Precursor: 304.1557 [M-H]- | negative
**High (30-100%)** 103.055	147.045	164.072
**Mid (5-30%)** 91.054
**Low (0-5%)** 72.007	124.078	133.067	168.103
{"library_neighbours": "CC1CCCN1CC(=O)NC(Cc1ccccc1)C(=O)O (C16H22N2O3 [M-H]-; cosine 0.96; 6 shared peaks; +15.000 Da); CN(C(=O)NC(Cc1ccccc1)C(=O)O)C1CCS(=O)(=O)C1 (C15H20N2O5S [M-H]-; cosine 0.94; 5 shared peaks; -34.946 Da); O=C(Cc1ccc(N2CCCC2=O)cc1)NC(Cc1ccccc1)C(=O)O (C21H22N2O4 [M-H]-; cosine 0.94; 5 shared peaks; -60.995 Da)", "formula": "C17H23NO4", "fragments": "164.072 C9H10NO2-; 147.045 C9H7O2-; 103.055 C8H7-", "rdbe": "7", "smiles": "c1ccc(CC(NC(=O)CCC2CCC(C)O2)C(=O)O)cc1", "instrument": "Bruker timsTOF Pro 2", "collision_energy": "40 eV", "ccs": "250.9"}
